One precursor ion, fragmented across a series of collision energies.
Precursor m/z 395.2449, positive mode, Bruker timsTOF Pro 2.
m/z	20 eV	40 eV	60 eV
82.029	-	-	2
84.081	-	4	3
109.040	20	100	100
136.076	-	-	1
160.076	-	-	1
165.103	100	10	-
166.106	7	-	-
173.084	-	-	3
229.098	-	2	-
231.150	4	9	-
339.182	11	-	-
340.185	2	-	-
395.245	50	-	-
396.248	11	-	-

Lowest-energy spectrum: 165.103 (C9H13N2O+) on top. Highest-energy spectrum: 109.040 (C5H5N2O+) on top.
Q: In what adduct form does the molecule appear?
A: [M+H]+
Q: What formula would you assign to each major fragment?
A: 339.182 C19H23N4O2+; 165.103 C9H13N2O+; 109.040 C5H5N2O+
Q: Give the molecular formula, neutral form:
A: C23H30N4O2
Q: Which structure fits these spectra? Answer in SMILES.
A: COc1ccc2[nH]cc(C3CCN(C(=O)c4cn(C(C)(C)C)nc4C)CC3)c2c1
